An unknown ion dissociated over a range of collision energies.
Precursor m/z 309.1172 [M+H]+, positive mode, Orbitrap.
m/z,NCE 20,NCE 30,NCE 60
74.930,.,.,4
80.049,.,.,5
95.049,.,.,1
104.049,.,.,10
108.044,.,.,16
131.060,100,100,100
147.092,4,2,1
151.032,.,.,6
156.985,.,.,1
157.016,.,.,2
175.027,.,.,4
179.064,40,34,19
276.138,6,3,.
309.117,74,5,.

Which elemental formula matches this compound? C17H16N4S
Inferred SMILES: CCn1c(SCc2nc3ccccc3[nH]2)nc2ccccc21
